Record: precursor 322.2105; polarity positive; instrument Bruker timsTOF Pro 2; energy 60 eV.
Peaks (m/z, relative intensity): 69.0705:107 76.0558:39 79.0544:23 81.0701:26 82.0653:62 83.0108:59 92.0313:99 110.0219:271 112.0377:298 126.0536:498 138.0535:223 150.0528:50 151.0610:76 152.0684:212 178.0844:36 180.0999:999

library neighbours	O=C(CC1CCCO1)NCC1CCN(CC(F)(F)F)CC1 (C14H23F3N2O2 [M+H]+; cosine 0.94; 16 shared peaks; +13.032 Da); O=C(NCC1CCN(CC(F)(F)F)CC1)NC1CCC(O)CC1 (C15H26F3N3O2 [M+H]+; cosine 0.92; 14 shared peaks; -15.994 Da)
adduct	[M+H]+
neutral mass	321.2028
candidate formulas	C15H26F3N3O (+1.3 ppm), C11H28N7O2P (-3.1 ppm), C8H23F4N9 (+6.1 ppm); 15 CHNOPSFCl formulas within 10 ppm
formula	C15H26F3N3O
fragments	180.0999 C8H13F3N+; 126.0536 C4H7F3N+; 112.0377 C3H5F3N+
groups	tertiary amine, urea, piperidine, trifluoromethyl
smiles	CC1(CNC(=O)NCC2CCN(CC(F)(F)F)CC2)CCC1
